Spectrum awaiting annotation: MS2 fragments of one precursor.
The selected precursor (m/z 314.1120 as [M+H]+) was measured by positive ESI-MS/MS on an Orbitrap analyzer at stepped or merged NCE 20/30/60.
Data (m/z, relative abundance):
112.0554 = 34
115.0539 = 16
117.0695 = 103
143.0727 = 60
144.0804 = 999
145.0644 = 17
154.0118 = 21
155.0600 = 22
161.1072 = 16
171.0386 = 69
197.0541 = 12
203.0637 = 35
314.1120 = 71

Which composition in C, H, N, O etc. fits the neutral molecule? C17H16FN3S
Deduced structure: N(C(=S)NCCc1c[nH]c2ccccc12)c1ccccc1F
Best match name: 1-(2-fluorophenyl)-3-[2-(1H-indol-3-yl)ethyl]thiourea
